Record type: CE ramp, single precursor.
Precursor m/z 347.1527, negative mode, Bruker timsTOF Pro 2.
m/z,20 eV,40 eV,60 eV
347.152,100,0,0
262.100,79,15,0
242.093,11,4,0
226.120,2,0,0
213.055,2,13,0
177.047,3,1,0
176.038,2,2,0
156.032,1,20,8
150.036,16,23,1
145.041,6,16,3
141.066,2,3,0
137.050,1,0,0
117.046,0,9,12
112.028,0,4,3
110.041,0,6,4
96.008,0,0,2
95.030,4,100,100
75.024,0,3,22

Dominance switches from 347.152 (C17H20FN4O3-) to 95.030 (C6H4F-) across the collision energy range.
{"adduct": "[M-H]-", "fragments": "262.100 C13H13FN3O2-, 242.093 C13H12N3O2-, 156.032 C9H4N2O-, 95.030 C6H4F-, 75.024 C6H3-", "formula": "C17H21FN4O3", "smiles": "n1c(C(=O)N(CC)CC(=O)NC(C)C)c(O)cn1-c1ccccc1F"}
